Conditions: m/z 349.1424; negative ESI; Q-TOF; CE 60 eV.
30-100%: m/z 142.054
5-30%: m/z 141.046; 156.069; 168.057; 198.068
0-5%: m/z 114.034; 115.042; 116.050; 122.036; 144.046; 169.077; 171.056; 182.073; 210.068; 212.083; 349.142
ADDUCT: [M-H]-
FORMULA: C18H18N6O2
SMILES: Cn1cc(N2CCN(C(=O)c3ccc(-c4cn[nH]c4)cc3)CC2=O)cn1
